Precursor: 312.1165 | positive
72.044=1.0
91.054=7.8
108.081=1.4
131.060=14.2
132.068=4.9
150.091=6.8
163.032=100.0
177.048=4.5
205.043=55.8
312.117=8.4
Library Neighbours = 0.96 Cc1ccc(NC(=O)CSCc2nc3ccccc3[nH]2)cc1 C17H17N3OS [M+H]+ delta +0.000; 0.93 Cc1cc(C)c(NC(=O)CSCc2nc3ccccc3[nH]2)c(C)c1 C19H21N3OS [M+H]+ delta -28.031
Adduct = [M+H]+
Formula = C17H17N3OS
Fragments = 205.043 C10H9N2OS+, 163.032 C8H7N2S+, 150.091 C9H12NO+, 131.060 C8H7N2+, 91.054 C7H7+
Smiles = O=C(CSCc1nc2ccccc2[nH]1)NCc1ccccc1
Instrument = Orbitrap ID-X
Collision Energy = 30% (normalized)
